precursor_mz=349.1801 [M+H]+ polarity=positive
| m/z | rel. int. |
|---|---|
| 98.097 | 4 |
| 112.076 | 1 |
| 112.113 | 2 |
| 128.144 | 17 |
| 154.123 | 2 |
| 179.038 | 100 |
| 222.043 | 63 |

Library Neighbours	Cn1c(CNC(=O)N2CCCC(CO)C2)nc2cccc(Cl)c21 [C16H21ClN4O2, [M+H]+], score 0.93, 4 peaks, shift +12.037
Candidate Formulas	C10H23F3N6O4 (-1.3 ppm), C17H30Cl2N2O (-2.0 ppm), C18H25ClN4O (+3.3 ppm), C12H24N6O6 (-8.4 ppm); 51 CHNOPSFCl formulas within 10 ppm
Formula	C18H25ClN4O
Fragments	222.043 C10H9ClN3O+, 179.038 C9H8ClN2+, 128.144 C8H18N+
Smiles	CC1CCN(C(=O)NCc2nc3cccc(Cl)c3n2C)CC1(C)C
Instrument	Bruker timsTOF Pro 2
Collision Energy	40 eV
Ccs	187.6
